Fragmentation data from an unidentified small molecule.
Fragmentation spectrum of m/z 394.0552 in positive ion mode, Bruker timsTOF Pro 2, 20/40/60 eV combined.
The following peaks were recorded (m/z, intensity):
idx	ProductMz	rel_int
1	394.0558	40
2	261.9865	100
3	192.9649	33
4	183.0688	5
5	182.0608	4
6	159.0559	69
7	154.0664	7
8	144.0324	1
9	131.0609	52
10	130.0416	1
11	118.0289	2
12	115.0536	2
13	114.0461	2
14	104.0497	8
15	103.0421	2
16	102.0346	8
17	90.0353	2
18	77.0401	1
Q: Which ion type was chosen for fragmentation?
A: [M+H]+
Q: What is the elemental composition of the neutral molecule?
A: C20H16BrN3O
Q: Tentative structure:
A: CN(C(=O)c1ccc(-c2ccccc2Br)n1C)c1cccc(C#N)c1
Q: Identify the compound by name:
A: 5-(2-bromophenyl)-N-(3-cyanophenyl)-N,1-dimethyl-1H-pyrrole-2-carboxamide
